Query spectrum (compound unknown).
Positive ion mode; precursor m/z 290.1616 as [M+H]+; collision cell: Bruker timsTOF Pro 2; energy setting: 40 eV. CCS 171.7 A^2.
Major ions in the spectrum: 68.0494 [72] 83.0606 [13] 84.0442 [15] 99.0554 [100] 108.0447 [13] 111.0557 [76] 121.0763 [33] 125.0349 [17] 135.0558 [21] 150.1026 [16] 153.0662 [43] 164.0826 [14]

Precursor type [M+H]+; M(neutral) = 290.1616 - 1.0073 = 289.1543 Da.
Of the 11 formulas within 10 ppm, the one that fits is C14H19N5O2 (+1.6 ppm, RDBE 8).
Breaking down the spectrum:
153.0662 C7H9N2O2+, loss of C7H11N3
135.0558 C7H7N2O+, loss of C7H13N3O
125.0349 C5H5N2O2+, loss of C9H15N3
121.0763 C7H9N2+, loss of C7H11N3O2
111.0557 C5H7N2O+, loss of C9H13N3O
99.0554 C4H7N2O+, loss of C10H13N3O
68.0494 C4H6N+, loss of C10H14N4O2
Confirmed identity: N-(5-methyl-1,2-oxazol-3-yl)-3-[3-(4-methyl-1H-pyrazol-1-yl)azetidin-1-yl]propanamide, C14H19N5O2, Cc1cnn(C2CN(CCC(=O)Nc3cc(C)on3)C2)c1
